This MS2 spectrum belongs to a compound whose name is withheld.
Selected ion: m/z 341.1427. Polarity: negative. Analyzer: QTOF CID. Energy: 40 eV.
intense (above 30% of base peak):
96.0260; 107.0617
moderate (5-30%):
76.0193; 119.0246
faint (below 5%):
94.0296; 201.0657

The [M-H]- assignment implies a neutral mass of 341.1427 + 1.0073 = 342.1500 Da.
Tolerance 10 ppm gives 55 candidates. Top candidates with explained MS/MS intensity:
C11H19FN10S +0.3 ppm, 100%
C13H22F4N4S -0.5 ppm, 100%
C18H19FN4O2 +2.3 ppm, 100%
Although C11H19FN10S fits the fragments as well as C18H19FN4O2 does, the formula is C18H19FN4O2 (+2.3 ppm, RDBE 11).
Peak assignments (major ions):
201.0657 C11H9N2O2-, loss of C7H9FN2
119.0246 C6H3N2O-, loss of C12H15FN2O
107.0617 C6H7N2-, loss of C12H11FN2O2
96.0260 C5H3FN-, loss of C13H15N3O2
76.0193 C5H2N-, loss of C13H16FN3O2
Our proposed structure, Cc1ccc(NC(=O)C2CCCN(C(=O)c3ccncc3F)C2)nc1, matches the formula C18H19FN4O2.
